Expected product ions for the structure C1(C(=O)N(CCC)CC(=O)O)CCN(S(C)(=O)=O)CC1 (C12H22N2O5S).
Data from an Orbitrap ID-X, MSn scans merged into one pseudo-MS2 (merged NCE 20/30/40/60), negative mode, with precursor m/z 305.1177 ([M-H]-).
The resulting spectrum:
data = [(78.9857, 1.00, "CH3O2S-"), (305.1174, 0.94, "C12H21N2O5S-"), (93.9967, 0.88, "CH4NO2S-"), (78.9733, 0.86, "HNO2S-"), (116.0717, 0.66, "C5H10NO2-"), (63.9623, 0.56, "O2S-"), (261.1274, 0.49, "C11H21N2O3S-"), (120.0124, 0.25, "C3H6NO2S-")]
